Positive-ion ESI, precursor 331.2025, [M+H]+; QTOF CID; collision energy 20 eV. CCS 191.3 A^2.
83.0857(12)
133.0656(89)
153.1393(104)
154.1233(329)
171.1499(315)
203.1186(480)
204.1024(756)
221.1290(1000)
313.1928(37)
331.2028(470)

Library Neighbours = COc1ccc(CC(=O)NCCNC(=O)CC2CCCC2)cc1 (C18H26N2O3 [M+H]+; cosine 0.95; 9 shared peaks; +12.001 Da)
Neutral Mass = 330.1943
Formula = C19H26N2O3
Fragments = 313.1928 C19H25N2O2+, 221.1290 C12H17N2O2+, 204.1024 C12H14NO2+, 203.1186 C12H15N2O+, 171.1499 C9H19N2O+, 154.1233 C9H16NO+, 153.1393 C9H17N2+, 133.0656 C9H9O+
Groups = amide; benzene ring
Smiles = O=C(Cc1ccc2c(c1)CCO2)NCCNC(=O)CC1CCCC1
